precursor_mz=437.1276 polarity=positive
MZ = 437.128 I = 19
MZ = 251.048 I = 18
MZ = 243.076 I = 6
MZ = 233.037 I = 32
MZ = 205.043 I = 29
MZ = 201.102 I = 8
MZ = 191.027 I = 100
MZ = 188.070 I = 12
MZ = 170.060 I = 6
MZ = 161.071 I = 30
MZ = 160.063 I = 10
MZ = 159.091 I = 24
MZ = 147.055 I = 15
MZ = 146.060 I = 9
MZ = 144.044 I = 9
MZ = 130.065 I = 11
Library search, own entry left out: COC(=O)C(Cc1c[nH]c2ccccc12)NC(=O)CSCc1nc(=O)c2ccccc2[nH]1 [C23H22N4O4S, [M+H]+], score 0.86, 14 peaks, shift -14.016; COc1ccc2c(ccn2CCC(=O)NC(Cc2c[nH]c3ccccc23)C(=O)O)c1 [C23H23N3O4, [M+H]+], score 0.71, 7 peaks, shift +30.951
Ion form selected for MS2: [M+H]+
Candidate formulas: C25H17ClN6 (0.0 ppm), C22H20N4O4S (-0.5 ppm), C11H20ClF3N8O5 (+1.4 ppm), C18H27F2N2O2PS2 (-3.8 ppm), C18H19F2N6O3P (-4.8 ppm); 133 CHNOPSFCl formulas within 5 ppm
From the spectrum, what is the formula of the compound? C22H20N4O4S
Proposed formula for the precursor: C22H21N4O4S+
Fragment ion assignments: 233.037 C11H9N2O2S+, 205.043 C10H9N2OS+, 191.027 C9H7N2OS+, 159.091 C10H11N2+, 147.055 C8H7N2O+
Diagnostic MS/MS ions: 159.091 = tryptophan immonium, 130.065 = indolylmethyl (quinolinium)
DBE: 15
Proper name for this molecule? rac-(2S)-3-(1H-indol-3-yl)-2-[3-[(4-oxo-3H-quinazolin-2-yl)sulfanyl]propanoylamino]propanoic acid
Resolved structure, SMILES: O=C(CCSc1nc(=O)c2ccccc2[nH]1)NC(Cc1c[nH]c2ccccc12)C(=O)O
Instrument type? Orbitrap ID-X
Which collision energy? merged NCE 20/30/60
